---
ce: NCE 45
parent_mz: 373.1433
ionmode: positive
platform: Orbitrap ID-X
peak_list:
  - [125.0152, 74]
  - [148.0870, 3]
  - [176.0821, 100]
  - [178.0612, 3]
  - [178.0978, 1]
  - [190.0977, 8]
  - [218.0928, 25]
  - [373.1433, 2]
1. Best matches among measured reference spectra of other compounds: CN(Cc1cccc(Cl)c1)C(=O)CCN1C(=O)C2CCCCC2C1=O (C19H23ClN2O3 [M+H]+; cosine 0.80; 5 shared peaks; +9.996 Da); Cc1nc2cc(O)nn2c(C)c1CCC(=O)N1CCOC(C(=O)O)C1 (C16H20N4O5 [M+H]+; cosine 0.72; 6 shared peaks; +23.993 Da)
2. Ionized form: [M+H]+
3. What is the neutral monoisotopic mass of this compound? 372.1353
4. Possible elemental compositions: C16H21F5O4 (+0.1 ppm), C24H20O4 (-0.4 ppm), C19H21ClN4O2 (+1.9 ppm), C19H23F3O2S (-2.9 ppm); 54 CHNOPSFCl formulas within 5 ppm
5. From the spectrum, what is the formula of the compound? C19H21ClN4O2
6. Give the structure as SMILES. C(CC(=O)N(C)Cc1ccc(Cl)cc1)c1c(C)nc2cc(=O)[nH]n2c1C
